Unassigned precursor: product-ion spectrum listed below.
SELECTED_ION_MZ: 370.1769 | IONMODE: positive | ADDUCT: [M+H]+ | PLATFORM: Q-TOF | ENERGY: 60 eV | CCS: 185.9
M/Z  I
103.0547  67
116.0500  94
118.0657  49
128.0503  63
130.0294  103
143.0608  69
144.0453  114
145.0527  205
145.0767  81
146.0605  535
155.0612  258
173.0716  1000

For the [M+H]+ case the neutral comes to 370.1769 - 1.0073 = 369.1696 Da.
At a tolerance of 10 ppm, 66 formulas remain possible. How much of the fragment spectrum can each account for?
C13H23N9O2S +0.2 ppm, 100%
C20H23N3O4 +2.1 ppm, 100%
C18H20FN7O -4.6 ppm, 100%
C14H24N7O3P +4.9 ppm, 100%
Coverage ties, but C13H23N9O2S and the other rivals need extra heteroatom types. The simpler C20H23N3O4 is right (+2.1 ppm; RDBE 11).
The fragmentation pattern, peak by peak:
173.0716 C10H9N2O+, loss of C10H15NO3
155.0612 C10H7N2+, loss of C10H17NO4
145.0767 C9H9N2+, loss of C11H15NO4
144.0453 C9H6NO+, loss of C11H18N2O3
143.0608 C9H7N2+, loss of C11H17NO4
130.0294 C8H4NO+, loss of C12H20N2O3
103.0547 C8H7+, loss of C12H17N3O4
Fragment-to-structure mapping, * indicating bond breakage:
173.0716 *Cn1nc(C)c2ccccc2c1=O
Formula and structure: C20H23N3O4; n1c(C)c2ccccc2c(=O)n1CC(=O)N1C(C(=O)O)CC2CCCCC21
